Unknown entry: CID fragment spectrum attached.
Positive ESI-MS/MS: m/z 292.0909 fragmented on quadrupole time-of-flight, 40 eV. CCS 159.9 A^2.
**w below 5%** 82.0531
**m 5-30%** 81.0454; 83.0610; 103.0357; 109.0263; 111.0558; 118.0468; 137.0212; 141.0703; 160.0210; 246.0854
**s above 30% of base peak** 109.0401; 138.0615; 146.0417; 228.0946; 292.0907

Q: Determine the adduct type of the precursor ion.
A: [M+H]+
Q: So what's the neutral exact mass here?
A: 291.0831
Q: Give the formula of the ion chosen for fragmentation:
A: C11H13F3N3O3+
Q: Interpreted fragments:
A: 228.0946 C10H12F2N3O+, 146.0417 C6H6F2NO+, 109.0401 C5H5N2O+
Q: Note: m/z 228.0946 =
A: C10H12F2N3O+
Q: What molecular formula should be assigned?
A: C11H12F3N3O3
Q: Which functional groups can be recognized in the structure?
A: carboxylic acid; amide; pyrrolidine; imidazole; trifluoromethyl
Q: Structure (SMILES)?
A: FC(F)(F)C1(C(=O)O)CCN(C(=O)c2cncn2C)C1
